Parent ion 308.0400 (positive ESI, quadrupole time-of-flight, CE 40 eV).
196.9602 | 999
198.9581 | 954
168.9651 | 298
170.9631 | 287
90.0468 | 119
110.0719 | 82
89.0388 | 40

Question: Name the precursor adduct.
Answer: [M+H]+
Question: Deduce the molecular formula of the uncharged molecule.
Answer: C13H14BrN3O
Question: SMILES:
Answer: Cc1ccc(C(=O)N(C)c2cnn(C)c2)c(Br)c1
